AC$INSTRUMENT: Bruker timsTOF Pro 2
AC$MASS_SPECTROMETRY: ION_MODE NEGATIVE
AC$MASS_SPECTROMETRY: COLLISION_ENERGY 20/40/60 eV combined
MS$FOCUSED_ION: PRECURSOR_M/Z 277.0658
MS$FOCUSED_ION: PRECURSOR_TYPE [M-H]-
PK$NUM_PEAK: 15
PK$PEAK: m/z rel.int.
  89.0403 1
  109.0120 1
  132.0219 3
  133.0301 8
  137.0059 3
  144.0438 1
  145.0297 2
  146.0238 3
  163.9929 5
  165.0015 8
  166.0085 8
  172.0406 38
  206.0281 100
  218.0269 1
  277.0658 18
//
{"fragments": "206.0281 C10H8NO2S-", "formula": "C13H14N2O3S", "groups": "amide, phenol, benzene ring, thiazole", "smiles": "CC(=O)NCCc1nc(-c2ccc(O)cc2O)cs1"}
